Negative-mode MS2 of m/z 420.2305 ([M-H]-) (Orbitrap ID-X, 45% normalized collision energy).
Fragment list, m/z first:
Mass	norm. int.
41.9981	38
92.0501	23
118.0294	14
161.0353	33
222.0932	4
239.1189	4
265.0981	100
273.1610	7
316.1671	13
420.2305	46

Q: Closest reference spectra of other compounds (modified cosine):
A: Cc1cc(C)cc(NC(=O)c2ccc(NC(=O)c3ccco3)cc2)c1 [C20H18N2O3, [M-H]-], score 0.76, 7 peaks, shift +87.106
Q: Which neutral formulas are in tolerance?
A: C25H31N3O3 (+2.9 ppm), C23H33F2N3S (+3.4 ppm), C15H29F2N9O3 (+3.9 ppm), C17H35N5O5S (+4.5 ppm); 37 CHNOPSFCl formulas within 5 ppm
Q: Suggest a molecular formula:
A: C25H31N3O3
Q: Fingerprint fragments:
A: 41.9981 = cyanate
Q: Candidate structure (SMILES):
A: O=C(NCCc1ccccc1)c1ccc(NC(=O)N2CCC(C3CCOCC3)C2)cc1
